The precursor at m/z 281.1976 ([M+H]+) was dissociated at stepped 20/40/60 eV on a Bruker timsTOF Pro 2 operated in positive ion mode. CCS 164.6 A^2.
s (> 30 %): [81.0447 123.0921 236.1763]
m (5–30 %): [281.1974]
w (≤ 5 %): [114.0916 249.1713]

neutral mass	280.1899
precursor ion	C14H25N4O2+
formula	C14H24N4O2
groups	amide, methoxy, tertiary amine, pyrrolidine, pyrazole
smiles	COCC1(C(N)=O)CCCN1Cc1ccn(C(C)C)n1
name	2-(methoxymethyl)-1-{[1-(propan-2-yl)-1H-pyrazol-3-yl]methyl}pyrrolidine-2-carboxamide
